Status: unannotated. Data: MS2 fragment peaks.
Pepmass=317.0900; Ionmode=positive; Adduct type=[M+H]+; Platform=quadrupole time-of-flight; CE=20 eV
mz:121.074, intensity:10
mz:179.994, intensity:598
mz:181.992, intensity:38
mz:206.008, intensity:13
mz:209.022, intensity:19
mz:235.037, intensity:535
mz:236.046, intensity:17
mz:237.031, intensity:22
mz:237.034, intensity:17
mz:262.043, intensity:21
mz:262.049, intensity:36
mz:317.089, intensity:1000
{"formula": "C15H16N4S2", "smiles": "Cc1cnn(C2CN(Cc3csc(-c4cccs4)n3)C2)c1"}
